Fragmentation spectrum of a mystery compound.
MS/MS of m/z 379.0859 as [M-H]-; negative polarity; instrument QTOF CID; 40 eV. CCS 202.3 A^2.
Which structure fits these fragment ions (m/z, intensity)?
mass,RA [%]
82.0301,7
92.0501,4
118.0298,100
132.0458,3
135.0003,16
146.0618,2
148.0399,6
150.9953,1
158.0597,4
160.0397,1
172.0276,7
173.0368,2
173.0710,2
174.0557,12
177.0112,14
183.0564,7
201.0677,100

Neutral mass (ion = [M-H]-): 379.0859 + 1.0073 = 380.0932 Da.
171 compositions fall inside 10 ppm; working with C21H17ClN2O3 (+1.1 ppm; RDBE 14).
Main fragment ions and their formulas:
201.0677 C11H9N2O2-, loss of C10H7ClO
183.0564 C11H7N2O-, loss of C10H9ClO2
177.0112 C10H6ClO-, loss of C11H10N2O2
174.0557 C10H8NO2-, loss of C11H8ClNO
172.0276 C9H4N2O2-, loss of C12H12ClO
148.0399 C8H6NO2-, loss of C13H10ClNO
118.0298 C7H4NO-, loss of C14H12ClNO2
92.0501 C6H6N-, loss of C15H10ClNO3
82.0301 C4H4NO-, loss of C17H12ClNO2
Here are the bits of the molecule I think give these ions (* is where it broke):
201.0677 *C(=O)Nc1cccc(C(=O)NC2CC2)c1
177.0112 *c1ccc(-c2ccccc2Cl)o1
148.0399 *C(=O)Nc1cccc(C(*)=O)c1
92.0501 *Nc1cccc(*)c1
This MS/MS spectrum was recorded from O=C(NC1CC1)c1cccc(NC(=O)c2ccc(-c3ccccc3Cl)o2)c1, which has the formula C21H17ClN2O3.
Other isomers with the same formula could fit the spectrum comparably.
